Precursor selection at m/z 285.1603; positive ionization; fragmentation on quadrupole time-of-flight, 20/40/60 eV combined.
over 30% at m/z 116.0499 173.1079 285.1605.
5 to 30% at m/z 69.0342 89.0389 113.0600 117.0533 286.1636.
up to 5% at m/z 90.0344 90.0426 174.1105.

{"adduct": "[M+H-2H2O]+", "formula": "C17H24N2O4", "smiles": "O=C(COCC1CCCO1)NC1CCCOC1c1ccncc1"}
